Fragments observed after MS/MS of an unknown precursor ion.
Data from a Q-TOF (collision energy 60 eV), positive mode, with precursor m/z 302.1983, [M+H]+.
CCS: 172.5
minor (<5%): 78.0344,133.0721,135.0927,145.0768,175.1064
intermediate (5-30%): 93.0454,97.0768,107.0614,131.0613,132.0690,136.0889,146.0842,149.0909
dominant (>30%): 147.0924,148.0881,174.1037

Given [M+H]+, one obtains M = 302.1983 - 1.0073 = 301.1910 Da.
Entry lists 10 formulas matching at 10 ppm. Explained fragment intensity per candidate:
C13H24FN5O2 -1.3 ppm, 25%
C16H23N5O +2.5 ppm, 96%
C14H28N3O2P -3.0 ppm, 23%
The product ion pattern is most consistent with C16H23N5O (mass error +2.5 ppm, RDBE 8).
Annotated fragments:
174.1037 C10H12N3+, loss of C6H12N2O
148.0881 C8H10N3+, loss of C8H14N2O
147.0924 C9H11N2+, loss of C7H13N3O
132.0690 C8H8N2+, loss of C8H16N3O
93.0454 C5H5N2+, loss of C11H19N3O
Verdict: C1(OC)CC(c2nc(C)c(C)[nH]2)N(c2nc(C)cc(C)n2)C1 (formula C16H23N5O).
